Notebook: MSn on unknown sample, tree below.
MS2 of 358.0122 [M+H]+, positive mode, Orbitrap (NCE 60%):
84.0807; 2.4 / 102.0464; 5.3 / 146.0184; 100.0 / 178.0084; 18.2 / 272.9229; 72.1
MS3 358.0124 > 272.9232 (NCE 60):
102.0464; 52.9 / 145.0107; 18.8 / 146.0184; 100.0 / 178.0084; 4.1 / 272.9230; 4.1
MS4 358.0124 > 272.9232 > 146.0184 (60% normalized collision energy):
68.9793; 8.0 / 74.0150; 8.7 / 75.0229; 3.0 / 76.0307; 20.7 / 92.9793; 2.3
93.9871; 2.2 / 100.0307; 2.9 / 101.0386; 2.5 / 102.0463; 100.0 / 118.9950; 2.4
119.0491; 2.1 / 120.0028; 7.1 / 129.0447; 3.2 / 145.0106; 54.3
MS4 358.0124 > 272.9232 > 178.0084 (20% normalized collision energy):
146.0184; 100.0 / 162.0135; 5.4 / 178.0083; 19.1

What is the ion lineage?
C14H17INS+ -(C5H11N)-> C9H6IS+ -(I)-> C9H6S+
Give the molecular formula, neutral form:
C14H16INS
Canonical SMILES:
Ic1ccc2scc(CN3CCCCC3)c2c1
